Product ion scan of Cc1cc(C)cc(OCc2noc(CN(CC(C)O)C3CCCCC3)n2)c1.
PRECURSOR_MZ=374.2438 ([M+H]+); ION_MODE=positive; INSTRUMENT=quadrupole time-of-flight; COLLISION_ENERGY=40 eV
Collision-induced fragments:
(70.066 | 5) (C4H8N+); (83.086 | 7) (C6H11+); (88.076 | 40) (C4H10NO+); (170.155 | 100) (C10H20NO+)
CCS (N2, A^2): 189.4
